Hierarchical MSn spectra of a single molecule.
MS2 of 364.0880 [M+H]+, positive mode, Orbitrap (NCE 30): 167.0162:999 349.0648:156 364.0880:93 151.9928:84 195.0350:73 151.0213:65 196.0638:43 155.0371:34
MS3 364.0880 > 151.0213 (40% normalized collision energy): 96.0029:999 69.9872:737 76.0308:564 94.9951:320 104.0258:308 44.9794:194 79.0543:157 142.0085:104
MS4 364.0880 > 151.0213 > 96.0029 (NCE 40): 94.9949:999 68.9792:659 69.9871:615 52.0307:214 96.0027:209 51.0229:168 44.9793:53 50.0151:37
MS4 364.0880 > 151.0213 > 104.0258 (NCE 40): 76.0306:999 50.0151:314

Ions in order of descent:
C17H19ClN3O2S+ -(C9H12ClN3O)-> C8H7OS+ -(C3H3O)-> C5H4S+
C17H19ClN3O2S+ -(C9H12ClN3O)-> C8H7OS+ -(CH3S)-> C7H4O+
formula	C17H18ClN3O2S
smiles	C[S+]([O-])c1cccc(C(=O)N2CCN(c3ccc(Cl)cn3)CC2)c1
